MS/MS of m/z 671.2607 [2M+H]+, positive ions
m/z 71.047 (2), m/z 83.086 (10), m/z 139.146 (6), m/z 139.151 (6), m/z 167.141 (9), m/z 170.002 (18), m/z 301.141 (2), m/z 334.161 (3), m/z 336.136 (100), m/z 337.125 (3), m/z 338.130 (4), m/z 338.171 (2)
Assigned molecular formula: C14H20F3N3OS. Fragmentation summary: 83.086 C6H11+. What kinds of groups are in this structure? amide, trifluoromethyl. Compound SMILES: CC(C)(C)C1CCC(C(=O)Nc2nnc(C(F)(F)F)s2)CC1. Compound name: 4-tert-butyl-N-[5-(trifluoromethyl)-1,3,4-thiadiazol-2-yl]cyclohexane-1-carboxamide. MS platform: Bruker timsTOF Pro 2. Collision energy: stepped 20/40/60 eV. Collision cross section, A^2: 261.8.
